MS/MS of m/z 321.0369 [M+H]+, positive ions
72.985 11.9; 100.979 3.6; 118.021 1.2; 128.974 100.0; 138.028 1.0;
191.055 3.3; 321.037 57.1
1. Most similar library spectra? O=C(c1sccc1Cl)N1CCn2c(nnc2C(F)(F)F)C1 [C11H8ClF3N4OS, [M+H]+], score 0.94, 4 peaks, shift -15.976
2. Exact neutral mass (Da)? 320.0288
3. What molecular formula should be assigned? C11H8ClF3N4O2
4. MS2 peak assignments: 191.055 C6H6F3N4+; 128.974 C5H2ClO2+; 100.979 C4H2ClO+; 72.985 C3H2Cl+
5. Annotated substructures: amide, furan, trifluoromethyl, aryl chloride
6. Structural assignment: O=C(c1ccc(Cl)o1)N1CCn2c(nnc2C(F)(F)F)C1
7. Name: 7-(5-chlorofuran-2-carbonyl)-3-(trifluoromethyl)-5H,6H,7H,8H-[1,2,4]triazolo[4,3-a]pyrazine
8. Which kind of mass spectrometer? Bruker timsTOF Pro 2
9. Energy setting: stepped 20/40/60 eV
10. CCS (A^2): 165.3
